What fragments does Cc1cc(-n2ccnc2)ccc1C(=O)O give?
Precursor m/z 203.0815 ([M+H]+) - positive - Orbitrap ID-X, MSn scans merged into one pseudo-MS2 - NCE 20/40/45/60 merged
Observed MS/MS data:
203.0816[100%]
117.0573[57%]
89.0385[44%]
159.0917[38%]
90.0464[35%]
132.0808[33%]
91.0542[32%]
118.0651[29%]
